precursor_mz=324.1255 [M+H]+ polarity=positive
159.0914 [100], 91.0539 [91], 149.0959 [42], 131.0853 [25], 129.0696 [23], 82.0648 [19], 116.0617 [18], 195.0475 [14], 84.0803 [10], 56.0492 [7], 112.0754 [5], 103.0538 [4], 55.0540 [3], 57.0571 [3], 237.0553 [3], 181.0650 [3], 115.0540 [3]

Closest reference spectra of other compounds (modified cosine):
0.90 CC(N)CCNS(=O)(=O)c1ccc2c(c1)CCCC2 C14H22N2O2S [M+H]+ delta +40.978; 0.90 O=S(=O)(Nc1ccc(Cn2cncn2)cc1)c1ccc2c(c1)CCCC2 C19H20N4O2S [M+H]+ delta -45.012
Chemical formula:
C16H21NO4S
Predicted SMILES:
O=C(O)C1CCN(S(=O)(=O)c2ccc3c(c2)CCCC3)CC1
Instrument:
Orbitrap ID-X
Which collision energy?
NCE 60%
